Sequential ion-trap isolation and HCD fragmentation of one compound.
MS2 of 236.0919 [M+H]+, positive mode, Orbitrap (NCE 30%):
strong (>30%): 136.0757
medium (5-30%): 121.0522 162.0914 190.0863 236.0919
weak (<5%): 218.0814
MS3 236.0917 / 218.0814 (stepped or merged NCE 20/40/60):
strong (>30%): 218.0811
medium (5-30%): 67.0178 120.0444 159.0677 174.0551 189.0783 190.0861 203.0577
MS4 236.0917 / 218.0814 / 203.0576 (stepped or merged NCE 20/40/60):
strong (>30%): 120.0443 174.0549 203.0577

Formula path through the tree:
C12H14NO4+, minus H2O gives C12H12NO3+, minus CH3 gives C11H9NO3+
formula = C12H13NO4
smiles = O=C1CC(C(=O)O)CN1c1ccccc1OC
